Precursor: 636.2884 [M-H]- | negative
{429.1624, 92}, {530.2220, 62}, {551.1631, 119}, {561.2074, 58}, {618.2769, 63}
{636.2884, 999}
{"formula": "C38H43N3O4S", "name": "Fiboflapon", "smiles": "CCOc1ccc(-c2ccc(Cn3c(CC(C)(C)C(=O)O)c(SC(C)(C)C)c4cc(OCc5ccc(C)cn5)ccc43)cc2)cn1", "instrument": "Orbitrap ID-X", "collision_energy": "20% (normalized)"}
